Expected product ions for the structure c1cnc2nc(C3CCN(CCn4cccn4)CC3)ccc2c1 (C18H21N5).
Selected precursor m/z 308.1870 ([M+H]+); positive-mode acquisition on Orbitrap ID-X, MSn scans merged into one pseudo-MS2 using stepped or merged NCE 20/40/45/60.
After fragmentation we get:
168.068/14
169.076/13
171.092/15
181.076/13
195.092/7
197.107/71
240.150/31
308.187/100
